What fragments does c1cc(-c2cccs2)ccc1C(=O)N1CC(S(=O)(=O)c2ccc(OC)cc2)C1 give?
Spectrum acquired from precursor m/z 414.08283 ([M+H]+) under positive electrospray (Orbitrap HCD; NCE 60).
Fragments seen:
strong (>30%): 159.02588 [C10H7S+] 187.02083 [C11H7OS+]
medium (5-30%): 115.05376 177.03656 [C10H9OS+]
weak (<5%): 102.03675 130.03180
